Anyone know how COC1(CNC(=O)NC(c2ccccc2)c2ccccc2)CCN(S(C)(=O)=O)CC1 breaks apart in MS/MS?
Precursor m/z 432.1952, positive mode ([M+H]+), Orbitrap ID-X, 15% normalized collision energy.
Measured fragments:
mz,relative abundance,ion
167.085,100,C13H11+
400.170,95,C21H26N3O3S+
191.085,31,C7H15N2O2S+
432.195,14,C22H30N3O4S+
223.111,6,C8H19N2O3S+
335.118,3,
